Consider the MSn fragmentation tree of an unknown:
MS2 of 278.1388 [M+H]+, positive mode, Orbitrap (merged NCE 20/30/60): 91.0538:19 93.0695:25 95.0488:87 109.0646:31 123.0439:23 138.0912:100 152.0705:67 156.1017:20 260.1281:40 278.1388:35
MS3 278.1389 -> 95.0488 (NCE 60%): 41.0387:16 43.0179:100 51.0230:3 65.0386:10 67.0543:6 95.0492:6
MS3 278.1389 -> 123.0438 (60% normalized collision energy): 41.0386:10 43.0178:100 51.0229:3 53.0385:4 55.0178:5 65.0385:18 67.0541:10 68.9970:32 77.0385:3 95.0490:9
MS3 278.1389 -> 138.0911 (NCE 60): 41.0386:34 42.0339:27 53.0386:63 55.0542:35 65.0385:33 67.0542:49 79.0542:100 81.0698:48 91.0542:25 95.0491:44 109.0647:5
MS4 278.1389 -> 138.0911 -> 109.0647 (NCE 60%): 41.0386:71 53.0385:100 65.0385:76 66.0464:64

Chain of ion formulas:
C15H20NO4+ -(C9H13NO3)-> C6H7O+
C15H20NO4+ -(C8H13NO2)-> C7H7O2+
C15H20NO4+ -(C7H8O3)-> C8H12NO+ -(CH3N)-> C7H9O+
- What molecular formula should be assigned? C15H19NO4
- 2D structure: Cc1ccc(CC(=O)N2CCC3(CC2)CC3C(=O)O)o1
